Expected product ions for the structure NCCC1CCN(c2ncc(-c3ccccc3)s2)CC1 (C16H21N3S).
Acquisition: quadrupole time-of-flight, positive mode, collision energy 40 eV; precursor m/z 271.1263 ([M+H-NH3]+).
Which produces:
**S, 30-100%** 189.0487 [C10H9N2S+]
**M, 5-30%** 91.0547 [C7H7+] 130.0663 135.0266 161.0296 [C9H7NS+] 162.0376 [C9H8NS+] 176.0409 [C9H8N2S+] 187.0328 [C10H7N2S+] 203.0637 [C11H11N2S+] 215.0631 [C12H11N2S+] 271.1267 [C16H19N2S+]
**W, 0-5%** 103.0545 175.0444 [C10H9NS+] 177.0467 [C9H9N2S+] 201.0497 [C11H9N2S+]
CCS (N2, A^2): 164.6
